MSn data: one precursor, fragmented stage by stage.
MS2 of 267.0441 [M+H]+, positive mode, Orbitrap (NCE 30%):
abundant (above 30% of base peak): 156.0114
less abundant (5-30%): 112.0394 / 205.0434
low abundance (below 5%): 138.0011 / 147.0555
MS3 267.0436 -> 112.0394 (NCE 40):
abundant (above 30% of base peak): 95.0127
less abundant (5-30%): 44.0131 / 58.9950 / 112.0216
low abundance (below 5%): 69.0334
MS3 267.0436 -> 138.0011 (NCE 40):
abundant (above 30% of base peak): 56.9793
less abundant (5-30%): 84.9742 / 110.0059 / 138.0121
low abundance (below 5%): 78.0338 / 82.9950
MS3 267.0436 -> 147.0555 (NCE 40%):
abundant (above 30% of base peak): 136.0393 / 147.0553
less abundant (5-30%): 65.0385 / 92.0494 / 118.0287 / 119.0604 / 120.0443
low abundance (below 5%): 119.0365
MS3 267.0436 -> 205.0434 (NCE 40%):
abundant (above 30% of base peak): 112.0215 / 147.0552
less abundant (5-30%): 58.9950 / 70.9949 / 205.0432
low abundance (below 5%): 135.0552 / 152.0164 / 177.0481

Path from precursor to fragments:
C11H11N2O4S+ -(C6H5NO2S)-> C5H6NO2+
C11H11N2O4S+ -(C5H7NO3)-> C6H4NOS+
C11H11N2O4S+ -(CH2O3)-> C10H9N2OS+
Neutral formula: C11H10N2O4S
Write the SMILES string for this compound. c1coc(C(=O)NCCc2nc(C(=O)O)cs2)c1
